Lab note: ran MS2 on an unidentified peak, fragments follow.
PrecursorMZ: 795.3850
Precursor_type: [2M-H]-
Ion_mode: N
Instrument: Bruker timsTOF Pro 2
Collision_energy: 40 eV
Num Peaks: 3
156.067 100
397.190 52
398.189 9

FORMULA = C21H26N4O4
SMILES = CC(C)c1nn(-c2ccccc2)cc1CNC(=O)N1CC2COCC2(C(=O)O)C1
